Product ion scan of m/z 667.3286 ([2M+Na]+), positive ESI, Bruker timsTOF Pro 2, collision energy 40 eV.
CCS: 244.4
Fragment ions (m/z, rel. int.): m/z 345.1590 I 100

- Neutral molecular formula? C17H23FN2O3
- Interpreted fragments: 345.1590 C17H23FN2NaO3+
